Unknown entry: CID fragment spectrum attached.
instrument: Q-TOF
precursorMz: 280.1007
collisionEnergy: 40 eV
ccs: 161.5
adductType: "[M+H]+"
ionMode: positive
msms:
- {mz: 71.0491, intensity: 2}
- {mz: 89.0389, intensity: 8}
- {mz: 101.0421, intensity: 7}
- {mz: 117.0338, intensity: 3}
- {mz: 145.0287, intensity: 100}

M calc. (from [M+H]+): 280.1007 - 1.0073 = 279.0934 Da
24 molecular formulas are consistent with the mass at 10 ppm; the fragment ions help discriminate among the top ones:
C12H11F2N5O +0.9 ppm, 94%
C14H17NO3S +1.8 ppm, 100%
C8H18N5O2PS +5.5 ppm, 97%
C7H14FN7O2S +7.4 ppm, 100%
Result: C14H17NO3S (+1.8 ppm, RDBE 7). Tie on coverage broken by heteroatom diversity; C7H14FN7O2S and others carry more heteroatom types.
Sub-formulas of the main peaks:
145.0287 C9H5O2+, loss of C5H13NOS
117.0338 C8H5O+, loss of C6H13NO2S
101.0421 C5H9S+, loss of C9H9NO3
89.0389 C7H5+, loss of C7H13NO3S
Substructures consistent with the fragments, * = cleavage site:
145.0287 *C(=O)c1coc2ccccc12
117.0338 *c1coc2ccccc12
101.0421 *CCC(*)CSC
Structure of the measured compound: N-[4-hydroxy-1-(methylsulfanyl)butan-2-yl]-1-benzofuran-3-carboxamide, C14H17NO3S, CSCC(CCO)NC(=O)c1coc2ccccc12.
